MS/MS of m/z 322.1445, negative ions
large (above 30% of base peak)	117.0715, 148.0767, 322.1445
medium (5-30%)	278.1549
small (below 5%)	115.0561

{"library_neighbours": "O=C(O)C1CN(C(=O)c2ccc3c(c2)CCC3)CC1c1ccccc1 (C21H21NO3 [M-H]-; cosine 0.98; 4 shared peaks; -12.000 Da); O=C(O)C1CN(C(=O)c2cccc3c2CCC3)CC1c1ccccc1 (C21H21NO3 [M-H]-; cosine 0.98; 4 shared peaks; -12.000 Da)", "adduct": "[M-H]-", "neutral_mass": "323.1521", "formula": "C20H21NO3", "neutral_losses": "CO2 (carbon dioxide) to 278.1549", "smiles": "Cc1cccc(C(=O)N2CC(C(=O)O)C(c3ccccc3)C2)c1C", "instrument": "Bruker timsTOF Pro 2", "collision_energy": "stepped 20/40/60 eV", "ccs": "194.3"}
